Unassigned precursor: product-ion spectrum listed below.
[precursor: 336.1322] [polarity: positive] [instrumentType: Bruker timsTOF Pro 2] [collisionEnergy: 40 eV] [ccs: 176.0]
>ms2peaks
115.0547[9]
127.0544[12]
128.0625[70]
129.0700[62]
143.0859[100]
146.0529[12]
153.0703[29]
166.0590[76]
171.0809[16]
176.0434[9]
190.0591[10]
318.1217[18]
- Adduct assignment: [M+H]+
- Neutral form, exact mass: 335.1245
- Parent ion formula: C17H17F3N3O+
- Assign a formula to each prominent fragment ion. 166.0590 C5H7F3N3+, 143.0859 C11H11+, 129.0700 C10H9+
- How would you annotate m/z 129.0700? C10H9+
- Identify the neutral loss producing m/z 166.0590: C12H10O
- What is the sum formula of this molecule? C17H16F3N3O
- Degrees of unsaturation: 10
- Substructures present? amide, benzene ring, pyrazole, trifluoromethyl
- In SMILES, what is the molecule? O=C(Nc1ccn(CC(F)(F)F)n1)C1CC12CCc1ccccc12
